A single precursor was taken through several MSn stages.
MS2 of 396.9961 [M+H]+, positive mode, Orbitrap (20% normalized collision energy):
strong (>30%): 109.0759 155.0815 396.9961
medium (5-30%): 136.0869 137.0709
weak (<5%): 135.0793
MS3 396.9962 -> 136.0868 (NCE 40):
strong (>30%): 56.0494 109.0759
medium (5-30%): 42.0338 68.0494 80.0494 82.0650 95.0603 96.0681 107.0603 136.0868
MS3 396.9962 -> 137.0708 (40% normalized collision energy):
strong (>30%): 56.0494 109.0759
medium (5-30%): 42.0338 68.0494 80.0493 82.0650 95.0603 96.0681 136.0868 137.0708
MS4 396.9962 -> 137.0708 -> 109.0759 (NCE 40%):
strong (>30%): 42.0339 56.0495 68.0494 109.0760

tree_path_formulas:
C14H14BrN4O3S+ -(C7H4BrNO3S)-> C7H10N3+
C14H14BrN4O3S+ -(C7H5BrN2O2S)-> C7H9N2O+ -(CO)-> C6H9N2+
formula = C14H13BrN4O3S
smiles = Cc1c(CC(=O)NS(=O)(=O)c2cc(Br)cc(C#N)c2)cnn1C
